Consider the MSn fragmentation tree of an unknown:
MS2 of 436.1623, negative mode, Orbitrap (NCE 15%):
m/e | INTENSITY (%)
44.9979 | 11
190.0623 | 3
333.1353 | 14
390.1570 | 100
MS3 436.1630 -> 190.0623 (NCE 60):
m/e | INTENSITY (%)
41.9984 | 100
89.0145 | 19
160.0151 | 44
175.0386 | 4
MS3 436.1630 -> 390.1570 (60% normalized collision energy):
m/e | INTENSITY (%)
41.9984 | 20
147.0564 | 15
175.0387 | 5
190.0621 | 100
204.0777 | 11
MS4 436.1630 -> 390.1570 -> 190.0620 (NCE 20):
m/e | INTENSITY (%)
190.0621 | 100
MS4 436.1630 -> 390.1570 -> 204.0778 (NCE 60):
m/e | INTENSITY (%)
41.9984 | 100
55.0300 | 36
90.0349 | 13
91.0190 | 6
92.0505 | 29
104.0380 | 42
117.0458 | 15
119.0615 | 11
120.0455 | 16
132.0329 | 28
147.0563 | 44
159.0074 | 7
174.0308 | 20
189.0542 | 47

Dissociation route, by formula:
C22H22N5O5- -(C13H14N2O3)-> C9H8N3O2-
C22H22N5O5- -(CH2O2)-> C21H20N5O3- -(C12H12N2O)-> C9H8N3O2-
C22H22N5O5- -(CH2O2)-> C21H20N5O3- -(C11H10N2O)-> C10H10N3O2-
ADDUCT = [M+HCOO]-
FORMULA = C21H21N5O3
NAME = N-[2-(1H-INDOL-3-YL)ETHYL]-1,3,7-TRIMETHYL-2,4-DIOXO-1H,2H,3H,4H-PYRIDO[2,3-D]PYRIMIDINE-5-CARBOXAMIDE
SMILES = Cc1cc(C(=O)NCCc2c[nH]c3ccccc23)c2c(=O)n(C)c(=O)n(C)c2n1
